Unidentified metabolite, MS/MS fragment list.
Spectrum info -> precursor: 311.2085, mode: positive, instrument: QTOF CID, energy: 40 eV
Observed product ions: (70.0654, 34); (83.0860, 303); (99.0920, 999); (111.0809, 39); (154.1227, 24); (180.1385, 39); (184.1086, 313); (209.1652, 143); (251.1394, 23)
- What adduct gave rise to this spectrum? [M+H]+
- Give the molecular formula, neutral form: C15H26N4O3
- Molecular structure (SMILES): C1CCCC1CC(=O)N1CCN(CCC(=O)NC(N)=O)CC1
